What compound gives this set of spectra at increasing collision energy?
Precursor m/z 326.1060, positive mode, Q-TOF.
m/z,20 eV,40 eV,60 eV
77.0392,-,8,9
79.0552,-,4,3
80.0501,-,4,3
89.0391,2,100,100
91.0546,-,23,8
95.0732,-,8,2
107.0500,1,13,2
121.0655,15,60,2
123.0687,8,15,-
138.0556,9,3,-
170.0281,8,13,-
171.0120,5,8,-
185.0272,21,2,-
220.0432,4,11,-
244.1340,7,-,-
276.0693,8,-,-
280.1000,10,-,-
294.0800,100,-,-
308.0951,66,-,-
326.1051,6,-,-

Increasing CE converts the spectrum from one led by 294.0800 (C14H16NO4S+) to one led by 89.0391 (C7H5+).
Q: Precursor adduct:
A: [M+H]+
Q: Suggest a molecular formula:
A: C15H19NO5S
Q: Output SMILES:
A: COCc1cccc(S(=O)(=O)N2C3CCC2C(C(=O)O)C3)c1
